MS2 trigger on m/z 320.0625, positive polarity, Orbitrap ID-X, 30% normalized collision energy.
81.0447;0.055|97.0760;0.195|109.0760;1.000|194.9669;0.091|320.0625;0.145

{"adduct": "[M+H]+", "formula": "C15H14ClN3OS", "smiles": "CCn1cc(CNC(=O)c2sc3ccccc3c2Cl)cn1", "name": "3-chloro-N-[(1-ethyl-1H-pyrazol-4-yl)methyl]-1-benzothiophene-2-carboxamide"}
